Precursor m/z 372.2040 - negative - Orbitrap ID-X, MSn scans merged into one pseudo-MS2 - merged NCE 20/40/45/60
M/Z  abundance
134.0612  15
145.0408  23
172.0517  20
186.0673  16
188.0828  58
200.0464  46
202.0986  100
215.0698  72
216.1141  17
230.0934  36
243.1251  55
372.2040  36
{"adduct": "[M-H]-", "candidate_formulas": "C19H27N5O3 (-0.3 ppm), C13H28N9O2P (+2.5 ppm), C14H30F3N5OS (-2.8 ppm), C13H33Cl2N7O (-2.9 ppm); 22 CHNOPSFCl formulas within 5 ppm", "formula": "C19H27N5O3", "smiles": "C1CCCN(C(=O)CNC(=O)CCc2c(C)c3c(C)nn(C)c3[nH]c2=O)C1"}
